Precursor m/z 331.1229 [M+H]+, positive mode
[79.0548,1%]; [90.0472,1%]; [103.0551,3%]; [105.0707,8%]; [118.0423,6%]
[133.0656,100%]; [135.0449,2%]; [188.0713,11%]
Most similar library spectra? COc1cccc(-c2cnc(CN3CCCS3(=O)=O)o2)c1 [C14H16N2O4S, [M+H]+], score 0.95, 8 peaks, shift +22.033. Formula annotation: C16H18N4O2S. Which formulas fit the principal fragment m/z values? 188.0713 C11H10NO2+. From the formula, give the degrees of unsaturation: 10. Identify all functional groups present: methoxy, thioether, benzene ring. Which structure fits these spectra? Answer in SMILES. CCn1c(C)nnc1SCc1ncc(-c2cccc(OC)c2)o1. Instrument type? Bruker timsTOF Pro 2. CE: 40 eV. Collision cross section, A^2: 180.7.
